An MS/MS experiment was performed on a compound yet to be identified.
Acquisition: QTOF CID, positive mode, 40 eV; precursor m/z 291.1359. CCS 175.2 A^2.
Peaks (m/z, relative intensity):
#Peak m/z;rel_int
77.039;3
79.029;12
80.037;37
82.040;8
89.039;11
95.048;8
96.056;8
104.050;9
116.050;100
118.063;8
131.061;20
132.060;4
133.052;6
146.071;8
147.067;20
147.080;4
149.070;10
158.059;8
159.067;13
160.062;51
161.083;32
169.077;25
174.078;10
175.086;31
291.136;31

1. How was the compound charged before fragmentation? [M+H]+
2. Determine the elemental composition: C16H14N6
3. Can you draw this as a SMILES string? c1cc(CNc2ccc3nnc(C4CC4)n3n2)ccc1C#N
